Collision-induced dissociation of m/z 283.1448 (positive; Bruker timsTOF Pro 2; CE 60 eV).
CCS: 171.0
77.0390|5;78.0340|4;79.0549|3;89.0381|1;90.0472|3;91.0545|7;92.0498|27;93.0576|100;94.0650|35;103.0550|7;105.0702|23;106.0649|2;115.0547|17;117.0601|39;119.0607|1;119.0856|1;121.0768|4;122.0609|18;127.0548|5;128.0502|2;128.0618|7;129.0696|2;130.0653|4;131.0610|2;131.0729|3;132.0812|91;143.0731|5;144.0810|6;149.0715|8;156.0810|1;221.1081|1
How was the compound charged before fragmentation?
[M+H]+
Possible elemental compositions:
C17H18N2O2 (+2.5 ppm), C16H23ClO2 (-4.0 ppm), C13H24ClFO3 (-8.1 ppm), C14H22N2O2S (-9.5 ppm); 22 CHNOPSFCl formulas within 10 ppm
Composition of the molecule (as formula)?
C17H18N2O2
Contained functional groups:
amide; alcohol; benzene ring; pyridine
Give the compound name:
[2-(5-methylpyridine-3-carbonyl)-1,2,3,4-tetrahydroisoquinolin-1-yl]methanol
What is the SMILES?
Cc1cncc(C(=O)N2CCc3ccccc3C2CO)c1
